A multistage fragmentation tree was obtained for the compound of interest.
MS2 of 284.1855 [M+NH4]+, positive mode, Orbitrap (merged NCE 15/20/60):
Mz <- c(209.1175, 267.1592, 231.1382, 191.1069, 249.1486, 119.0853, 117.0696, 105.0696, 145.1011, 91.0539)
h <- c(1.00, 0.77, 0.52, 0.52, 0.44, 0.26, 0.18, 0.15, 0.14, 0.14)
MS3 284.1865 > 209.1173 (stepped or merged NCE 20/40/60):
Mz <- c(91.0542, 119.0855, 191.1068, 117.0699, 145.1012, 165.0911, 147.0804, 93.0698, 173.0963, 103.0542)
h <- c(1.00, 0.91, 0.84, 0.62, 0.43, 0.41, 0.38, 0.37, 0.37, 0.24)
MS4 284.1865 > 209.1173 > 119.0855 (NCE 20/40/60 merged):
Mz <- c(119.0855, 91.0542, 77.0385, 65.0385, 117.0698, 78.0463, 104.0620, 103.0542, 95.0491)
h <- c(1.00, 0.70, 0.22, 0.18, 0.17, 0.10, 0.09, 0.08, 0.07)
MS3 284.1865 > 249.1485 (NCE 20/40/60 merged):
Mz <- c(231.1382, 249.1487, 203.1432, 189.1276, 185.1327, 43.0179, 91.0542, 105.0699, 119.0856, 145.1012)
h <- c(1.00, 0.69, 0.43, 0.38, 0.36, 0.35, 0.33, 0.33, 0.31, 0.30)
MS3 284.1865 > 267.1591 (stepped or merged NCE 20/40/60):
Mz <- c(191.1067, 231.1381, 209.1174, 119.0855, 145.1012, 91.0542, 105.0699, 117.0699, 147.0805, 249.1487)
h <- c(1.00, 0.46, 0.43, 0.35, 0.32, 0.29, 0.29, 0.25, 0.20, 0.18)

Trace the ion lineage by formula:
C15H26NO4+ -(C3H9NO)-> C12H17O3+ -(C3H6O3)-> C9H11+
C15H26NO4+ -(H5NO)-> C15H21O3+
C15H26NO4+ -(H3N)-> C15H23O4+
Provide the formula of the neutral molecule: C15H22O4
Likely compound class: Organooxygen compounds / Alcohols and polyols
Biosynthetic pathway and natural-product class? Terpenoids / Sesquiterpenoids
Which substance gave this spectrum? Cyperanic acid
Q: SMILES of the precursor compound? C=C(C(=O)O)C1CCC2(C)CCC(O)C2(C(C)=O)C1
